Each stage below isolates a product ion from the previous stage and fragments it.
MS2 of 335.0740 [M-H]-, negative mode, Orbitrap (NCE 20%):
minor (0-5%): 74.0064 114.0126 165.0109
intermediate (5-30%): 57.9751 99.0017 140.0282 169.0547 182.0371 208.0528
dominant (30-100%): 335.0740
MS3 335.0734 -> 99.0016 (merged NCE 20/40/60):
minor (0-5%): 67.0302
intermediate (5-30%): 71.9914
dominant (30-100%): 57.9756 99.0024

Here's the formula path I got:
C15H16ClN4OS- -(C12H13ClN2O)-> C3H3N2S-
Formula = C15H17ClN4OS
Smiles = Cc1nnc(N2CC(NC(=O)CCc3cccc(Cl)c3)C2)s1
